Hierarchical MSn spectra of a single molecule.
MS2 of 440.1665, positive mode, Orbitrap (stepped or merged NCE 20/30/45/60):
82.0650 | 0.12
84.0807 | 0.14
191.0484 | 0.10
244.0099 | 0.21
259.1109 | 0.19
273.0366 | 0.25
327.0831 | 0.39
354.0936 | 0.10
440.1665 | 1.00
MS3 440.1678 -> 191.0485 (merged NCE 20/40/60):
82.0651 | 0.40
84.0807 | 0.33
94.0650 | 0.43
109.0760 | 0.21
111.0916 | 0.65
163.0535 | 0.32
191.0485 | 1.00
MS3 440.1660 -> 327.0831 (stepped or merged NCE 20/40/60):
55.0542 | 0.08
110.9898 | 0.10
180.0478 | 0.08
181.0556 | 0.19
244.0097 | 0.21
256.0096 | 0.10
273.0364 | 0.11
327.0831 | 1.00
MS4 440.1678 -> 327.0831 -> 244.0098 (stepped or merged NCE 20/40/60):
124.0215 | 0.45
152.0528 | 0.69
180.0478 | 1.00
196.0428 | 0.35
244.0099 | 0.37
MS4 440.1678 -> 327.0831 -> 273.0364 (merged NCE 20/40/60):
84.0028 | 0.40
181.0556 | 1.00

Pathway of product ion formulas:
C20H30N3O4S2+ -(C14H19NOS)-> C6H11N2O3S+
C20H30N3O4S2+ -(C6H11NO)-> C14H19N2O3S2+ -(C5H9N)-> C9H10NO3S2+
C20H30N3O4S2+ -(C6H11NO)-> C14H19N2O3S2+ -(C4H6)-> C10H13N2O3S2+
Which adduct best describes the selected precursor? [M+H]+. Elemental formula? C20H29N3O4S2. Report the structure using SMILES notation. O=C(NC1CCCC1)C1CCN(S(=O)(=O)c2cc(C(=O)N3CCCC3)cs2)CC1. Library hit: N-CYCLOPENTYL-1-{[4-(PYRROLIDINE-1-CARBONYL)THIOPHEN-2-YL]SULFONYL}PIPERIDINE-4-CARBOXAMIDE.
